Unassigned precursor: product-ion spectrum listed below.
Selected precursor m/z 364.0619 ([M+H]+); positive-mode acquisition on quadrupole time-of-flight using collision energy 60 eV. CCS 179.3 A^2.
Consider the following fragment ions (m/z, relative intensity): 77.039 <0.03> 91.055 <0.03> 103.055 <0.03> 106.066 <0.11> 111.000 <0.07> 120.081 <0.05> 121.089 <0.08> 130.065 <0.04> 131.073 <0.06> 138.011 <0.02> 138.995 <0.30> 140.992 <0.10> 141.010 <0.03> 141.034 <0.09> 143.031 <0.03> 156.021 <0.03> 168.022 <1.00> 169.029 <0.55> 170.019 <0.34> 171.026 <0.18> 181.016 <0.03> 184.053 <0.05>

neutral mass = 363.0541
formula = C17H15Cl2N3O2
rdbe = 11
groups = methoxy; aniline nitrogen; benzene ring; aryl chloride
smiles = Clc1ccccc1-c1nnc(CNc2cc(C)c(Cl)cc2OC)o1
